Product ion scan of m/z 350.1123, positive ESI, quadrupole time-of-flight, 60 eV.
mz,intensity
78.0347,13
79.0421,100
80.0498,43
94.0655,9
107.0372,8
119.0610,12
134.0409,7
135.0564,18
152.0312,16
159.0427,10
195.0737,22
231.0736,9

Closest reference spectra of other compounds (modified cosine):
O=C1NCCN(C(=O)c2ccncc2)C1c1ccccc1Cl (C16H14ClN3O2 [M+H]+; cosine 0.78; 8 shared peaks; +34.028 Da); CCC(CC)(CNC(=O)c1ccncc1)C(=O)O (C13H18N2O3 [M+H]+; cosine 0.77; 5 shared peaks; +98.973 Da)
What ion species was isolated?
[M+H]+
Neutral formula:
C17H14F3N3O2
Tentative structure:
O=C1NCCN(C(=O)c2ccncc2)C1c1ccccc1C(F)(F)F
